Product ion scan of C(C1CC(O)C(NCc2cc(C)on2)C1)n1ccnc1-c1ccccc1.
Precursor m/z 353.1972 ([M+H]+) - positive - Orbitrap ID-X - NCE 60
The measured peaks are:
Ion m/z = 42.0339, 44.0495, 67.0542, 79.0542, 81.0699, 94.0652, 97.0649, 98.0601, 98.0965, 108.0809, 126.0916, 145.0764
Rel. Int. = 6, 8, 11, 15, 6, 5, 7, 5, 4, 8, 100, 82
ion = C2H4N+, C2H6N+, C5H7+, C6H7+, C6H9+, C6H8N+, C6H9O+, C5H8NO+, C6H12N+, C7H10N+, C7H12NO+, C9H9N2+
